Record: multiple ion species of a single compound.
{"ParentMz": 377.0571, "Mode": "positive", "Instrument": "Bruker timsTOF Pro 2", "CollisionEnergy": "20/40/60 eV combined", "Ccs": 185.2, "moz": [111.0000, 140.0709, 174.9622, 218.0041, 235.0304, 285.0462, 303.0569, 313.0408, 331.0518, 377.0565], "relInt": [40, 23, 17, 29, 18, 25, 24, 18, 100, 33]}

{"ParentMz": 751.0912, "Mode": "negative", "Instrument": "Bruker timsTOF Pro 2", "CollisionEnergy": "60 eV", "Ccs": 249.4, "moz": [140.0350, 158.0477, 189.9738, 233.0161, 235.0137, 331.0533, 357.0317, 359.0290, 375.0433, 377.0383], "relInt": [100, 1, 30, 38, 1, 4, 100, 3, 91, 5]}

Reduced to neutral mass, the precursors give 376.0498 from 377.0571 as [M+H]+; 376.0492 from 751.0912 as [2M-H]-.
1. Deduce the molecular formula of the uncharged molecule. C14H17ClN2O6S
2. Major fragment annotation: from the [M+H]+ precursor, 331.0518 C13H16ClN2O4S+, 303.0569 C12H16ClN2O3S+, 285.0462 C12H14ClN2O2S+, 218.0041 C8H9ClNO2S+, 111.0000 C6H4Cl+
3. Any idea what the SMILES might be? O=C(O)C1CCC(C(=O)NCCNS(=O)(=O)c2cccc(Cl)c2)O1
